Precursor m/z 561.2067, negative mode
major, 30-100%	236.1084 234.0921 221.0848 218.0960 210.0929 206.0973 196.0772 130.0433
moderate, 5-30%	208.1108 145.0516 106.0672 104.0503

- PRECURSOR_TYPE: [2M-H]-
- What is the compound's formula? C17H15NO3
- Annotate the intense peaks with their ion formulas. 236.1084 C16H14NO-, 234.0921 C16H12NO-, 221.0848 C15H11NO-, 206.0973 C15H12N-, 130.0433 C9H6O-
- Output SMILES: c1(C(=O)O)cc(NC(=O)C2Cc3ccccc32)ccc1C
- Instrument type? Bruker timsTOF Pro 2
- Collision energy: 60 eV
- CCS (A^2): 236.7
